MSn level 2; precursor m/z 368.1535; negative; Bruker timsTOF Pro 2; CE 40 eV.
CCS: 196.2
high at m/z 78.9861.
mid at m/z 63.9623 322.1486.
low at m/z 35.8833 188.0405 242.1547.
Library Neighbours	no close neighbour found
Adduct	[M+HCOO]-
Neutral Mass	323.1555
Candidate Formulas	C17H25NO3S (-0.7 ppm), C18H18FN5 (+2.1 ppm), C17H23ClFN3 (-3.6 ppm), C13H24F2N3O2P (-6.6 ppm), C20H21NO3 (+9.8 ppm); 29 CHNOPSFCl formulas within 10 ppm
Formula	C17H25NO3S
Precursor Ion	C18H26NO5S-
Fragments	322.1486 C17H24NO3S-, 78.9861 CH3O2S-, 63.9623 O2S-
Neutral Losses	CH2O2 (formic acid from the adduct) to 322.1486
Smiles	CC(C)(C)c1ccc(C(=O)NCC2(CS(C)(=O)=O)CC2)cc1
Name	4-tert-butyl-N-{[1-(methanesulfonylmethyl)cyclopropyl]methyl}benzamide
